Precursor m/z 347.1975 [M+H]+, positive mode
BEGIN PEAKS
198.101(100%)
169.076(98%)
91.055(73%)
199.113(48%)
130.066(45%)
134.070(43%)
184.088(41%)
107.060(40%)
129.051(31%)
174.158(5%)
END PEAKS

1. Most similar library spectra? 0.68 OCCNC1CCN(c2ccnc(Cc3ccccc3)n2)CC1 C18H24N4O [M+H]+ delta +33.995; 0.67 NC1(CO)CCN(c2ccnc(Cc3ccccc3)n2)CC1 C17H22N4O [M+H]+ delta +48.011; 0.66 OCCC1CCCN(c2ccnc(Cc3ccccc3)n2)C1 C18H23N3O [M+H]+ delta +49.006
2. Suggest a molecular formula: C20H22N6
3. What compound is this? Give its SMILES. c1ccc(Cc2nccc(N3CCC(Nc4cccnn4)CC3)n2)cc1
4. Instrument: Bruker timsTOF Pro 2
5. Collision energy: 60 eV
6. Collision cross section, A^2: 256.9
